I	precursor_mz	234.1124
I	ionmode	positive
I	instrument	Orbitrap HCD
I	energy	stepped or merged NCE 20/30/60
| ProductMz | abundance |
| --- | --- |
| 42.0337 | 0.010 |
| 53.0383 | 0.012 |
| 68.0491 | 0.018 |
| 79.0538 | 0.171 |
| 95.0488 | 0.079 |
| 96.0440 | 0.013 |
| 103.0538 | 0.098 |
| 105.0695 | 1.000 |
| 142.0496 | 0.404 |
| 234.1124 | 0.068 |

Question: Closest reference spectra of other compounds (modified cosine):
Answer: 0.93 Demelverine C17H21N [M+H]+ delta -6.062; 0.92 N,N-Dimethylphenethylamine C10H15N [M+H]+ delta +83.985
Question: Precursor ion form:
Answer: [M+H]+
Question: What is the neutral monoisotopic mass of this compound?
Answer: 233.1052
Question: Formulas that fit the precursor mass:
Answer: C13H15NO3 (-0.3 ppm), C11H17F2NS (+0.6 ppm), C6H15N7OS (-3.2 ppm), C8H16ClN5O (+3.4 ppm), C7H16N5O2P (+4.1 ppm)
Question: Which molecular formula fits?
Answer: C13H15NO3
Question: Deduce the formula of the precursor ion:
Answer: C13H16NO3+
Question: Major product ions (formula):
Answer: 142.0496 C6H8NO3+; 105.0695 C8H9+; 103.0538 C8H7+; 79.0538 C6H7+
Question: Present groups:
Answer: carboxylic acid, lactam, benzene ring
Question: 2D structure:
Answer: Cc1ccc(CN2CC(C(=O)O)CC2=O)cc1
